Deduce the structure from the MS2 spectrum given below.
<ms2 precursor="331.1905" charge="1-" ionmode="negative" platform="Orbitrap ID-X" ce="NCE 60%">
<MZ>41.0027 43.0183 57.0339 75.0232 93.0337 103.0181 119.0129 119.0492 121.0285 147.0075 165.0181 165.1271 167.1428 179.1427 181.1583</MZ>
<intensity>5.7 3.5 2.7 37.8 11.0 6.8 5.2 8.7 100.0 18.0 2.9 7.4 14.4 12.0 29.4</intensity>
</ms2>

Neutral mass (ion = [M-H]-): 331.1905 + 1.0073 = 332.1978 Da.
Q: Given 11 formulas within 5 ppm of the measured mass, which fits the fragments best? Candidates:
C14H29N4O3P +0.1 ppm, 88%
C20H28O4 -3.0 ppm, 100%
C18H27F3O2 +4.4 ppm, 88%
The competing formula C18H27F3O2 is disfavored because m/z 147.0075, explained by C20H28O4 as C8H3O3-, is not a subformula ion of it.
Record: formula C20H28O4; mass accuracy -3.0 ppm; RDBE 7; chosen by fragment support.
Fragment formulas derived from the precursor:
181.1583 C12H21O-, loss of C8H6O3
179.1427 C12H19O-, loss of C8H8O3
167.1428 C11H19O-, loss of C9H8O3
165.1271 C11H17O-, loss of C9H10O3
147.0075 C8H3O3-, loss of C12H24O
121.0285 C7H5O2-, loss of C13H22O2
119.0492 C8H7O-, loss of C12H20O3
93.0337 C6H5O-, loss of C14H22O3
75.0232 C6H3-, loss of C14H24O4
Annotation: CCCCC1CCC(C(C)OC(=O)c2ccccc2C(=O)O)CC1, C20H28O4
